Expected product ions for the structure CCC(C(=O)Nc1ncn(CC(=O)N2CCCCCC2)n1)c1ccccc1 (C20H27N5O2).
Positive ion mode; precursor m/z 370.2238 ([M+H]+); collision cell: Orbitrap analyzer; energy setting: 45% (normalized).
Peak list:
strong (>30%): 98.0960 [C6H12N+] 91.0538 [C7H7+] 224.1502 [C10H18N5O+]
medium (5-30%): 119.0852 [C9H11+] 140.1067 [C8H14NO+] 112.1116 [C7H14N+] 100.1117 [C6H14N+] 125.0456 [C4H5N4O+]
